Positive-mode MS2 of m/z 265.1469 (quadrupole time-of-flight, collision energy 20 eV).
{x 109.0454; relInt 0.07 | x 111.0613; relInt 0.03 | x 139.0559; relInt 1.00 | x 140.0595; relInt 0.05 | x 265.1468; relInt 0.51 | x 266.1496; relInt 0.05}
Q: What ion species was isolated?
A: [M+H]+
Q: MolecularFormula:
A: C13H17FN4O
Q: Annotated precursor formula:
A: C13H18FN4O+
Q: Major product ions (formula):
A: 139.0559 C8H8FO+; 111.0613 C7H8F+; 109.0454 C7H6F+
Q: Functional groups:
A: methoxy, benzene ring, aryl fluoride
Q: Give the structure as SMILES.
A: CC(C)c1nnc(NCc2cc(F)ccc2OC)[nH]1
